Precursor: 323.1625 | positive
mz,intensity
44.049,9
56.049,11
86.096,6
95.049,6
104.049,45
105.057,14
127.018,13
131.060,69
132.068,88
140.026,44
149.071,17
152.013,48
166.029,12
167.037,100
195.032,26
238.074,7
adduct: [M+H]+
formula: C16H23ClN4O
smiles: CC(C)N1CCN(C(=O)c2cc(NC3CC3)ncc2Cl)CC1
instrument: Orbitrap ID-X
collision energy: 60% (normalized)
